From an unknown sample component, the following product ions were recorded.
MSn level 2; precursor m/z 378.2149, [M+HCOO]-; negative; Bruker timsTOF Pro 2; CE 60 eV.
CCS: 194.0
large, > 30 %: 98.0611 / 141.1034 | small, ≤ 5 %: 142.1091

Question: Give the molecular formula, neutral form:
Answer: C17H27N5O2
Question: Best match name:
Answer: N1-[(4-cyclobutyl-1-methyl-1H-pyrazol-5-yl)methyl]-N3,3-dimethylpyrrolidine-1,3-dicarboxamide
Question: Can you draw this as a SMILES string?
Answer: CNC(=O)C1(C)CCN(C(=O)NCc2c(C3CCC3)cnn2C)C1
